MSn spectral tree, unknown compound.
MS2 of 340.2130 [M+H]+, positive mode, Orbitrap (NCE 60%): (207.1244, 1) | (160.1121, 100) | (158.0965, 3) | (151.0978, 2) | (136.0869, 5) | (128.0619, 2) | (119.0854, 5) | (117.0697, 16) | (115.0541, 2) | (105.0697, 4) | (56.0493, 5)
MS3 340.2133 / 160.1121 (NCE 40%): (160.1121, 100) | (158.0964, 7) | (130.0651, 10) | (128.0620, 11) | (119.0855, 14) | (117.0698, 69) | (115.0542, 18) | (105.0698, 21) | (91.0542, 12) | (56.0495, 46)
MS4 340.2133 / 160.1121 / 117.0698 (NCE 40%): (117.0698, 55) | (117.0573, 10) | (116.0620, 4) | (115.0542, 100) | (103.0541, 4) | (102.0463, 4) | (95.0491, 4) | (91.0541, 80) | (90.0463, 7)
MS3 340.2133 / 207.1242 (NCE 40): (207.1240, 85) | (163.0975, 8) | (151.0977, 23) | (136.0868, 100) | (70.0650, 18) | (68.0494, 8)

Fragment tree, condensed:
C19H26N5O+, minus C8H12N4O gives C11H14N+, minus C2H5N gives C9H9+
C19H26N5O+, minus C9H11N gives C10H15N4O+
Formula	C19H25N5O
Smiles	Cc1nc2n(n1)CCCC2NC(=O)C(C)N1CCc2ccccc2C1
